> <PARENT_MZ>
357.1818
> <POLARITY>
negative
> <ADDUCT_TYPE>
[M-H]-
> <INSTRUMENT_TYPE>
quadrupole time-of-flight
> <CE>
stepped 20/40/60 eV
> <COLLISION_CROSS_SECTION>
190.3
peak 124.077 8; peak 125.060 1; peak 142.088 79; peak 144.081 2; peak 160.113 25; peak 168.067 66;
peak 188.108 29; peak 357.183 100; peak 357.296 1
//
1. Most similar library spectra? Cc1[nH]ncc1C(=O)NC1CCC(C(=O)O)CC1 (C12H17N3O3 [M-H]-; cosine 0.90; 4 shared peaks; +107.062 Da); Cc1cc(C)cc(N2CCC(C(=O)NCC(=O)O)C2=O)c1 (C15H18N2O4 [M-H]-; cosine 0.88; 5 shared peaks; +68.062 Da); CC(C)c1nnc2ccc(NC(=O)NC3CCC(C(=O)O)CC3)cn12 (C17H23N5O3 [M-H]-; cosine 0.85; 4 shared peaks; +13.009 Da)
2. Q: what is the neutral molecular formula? C20H26N2O4
3. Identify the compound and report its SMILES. Cc1ccc(N2CCC(C(=O)NC3CCC(C(=O)O)CC3)C2=O)cc1C
